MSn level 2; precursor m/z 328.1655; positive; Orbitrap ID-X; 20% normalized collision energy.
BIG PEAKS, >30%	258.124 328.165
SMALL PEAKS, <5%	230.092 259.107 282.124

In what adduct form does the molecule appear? [M+H]+. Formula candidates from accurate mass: C18H21N3O3 (-0.2 ppm), C10H25N5O5S (+1.8 ppm), C12H22N7O2P (+2.9 ppm), C15H22FN3O4 (-3.7 ppm), C11H18FN9O2 (+4.5 ppm); 17 CHNOPSFCl formulas within 5 ppm. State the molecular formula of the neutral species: C18H21N3O3. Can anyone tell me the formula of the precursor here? C18H22N3O3+. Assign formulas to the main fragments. 282.124 C16H16N3O2+; 258.124 C14H16N3O2+; 230.092 C12H12N3O2+. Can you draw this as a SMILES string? CCOC(=O)c1c(C)nc(-c2ccccc2)nc1NC(=O)C(C)C. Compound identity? ethyl 4-(isobutyrylamino)-6-methyl-2-phenyl-5-pyrimidinecarboxylate.
